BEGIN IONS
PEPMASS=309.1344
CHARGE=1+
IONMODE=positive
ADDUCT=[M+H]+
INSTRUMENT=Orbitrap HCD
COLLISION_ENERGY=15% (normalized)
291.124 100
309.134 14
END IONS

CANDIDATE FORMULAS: C17H16N4O2 (-0.7 ppm), C9H20N6O4S (+1.5 ppm), C12H17ClN8 (+2.1 ppm), C10H16N10S (-2.9 ppm), C14H22F2O3S (+4.4 ppm); 20 CHNOPSFCl formulas within 5 ppm
FORMULA: C17H16N4O2
FRAGMENTS: 291.124 C17H15N4O+
RDBE: 12
SMILES: OC(CNc1ncnc2ncccc12)c1ccc2c(c1)CCO2
